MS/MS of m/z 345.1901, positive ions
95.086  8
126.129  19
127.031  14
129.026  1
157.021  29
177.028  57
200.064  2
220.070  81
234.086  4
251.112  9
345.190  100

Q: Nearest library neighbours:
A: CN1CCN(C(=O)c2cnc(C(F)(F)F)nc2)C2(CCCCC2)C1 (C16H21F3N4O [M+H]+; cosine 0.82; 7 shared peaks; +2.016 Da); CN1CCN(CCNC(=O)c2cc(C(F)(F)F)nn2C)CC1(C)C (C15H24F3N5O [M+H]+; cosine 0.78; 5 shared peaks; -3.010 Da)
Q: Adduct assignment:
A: [M+H]+
Q: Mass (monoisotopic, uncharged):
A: 344.1824
Q: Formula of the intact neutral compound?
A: C16H23F3N4O
Q: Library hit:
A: 4-methyl-1-[1-(2,2,2-trifluoroethyl)-1H-pyrazole-5-carbonyl]-1,4-diazaspiro[5.5]undecane
Q: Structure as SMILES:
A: CN1CCN(C(=O)c2ccnn2CC(F)(F)F)C2(CCCCC2)C1
Q: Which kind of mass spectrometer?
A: Bruker timsTOF Pro 2
Q: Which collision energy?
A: 20/40/60 eV combined
Q: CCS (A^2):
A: 172.7
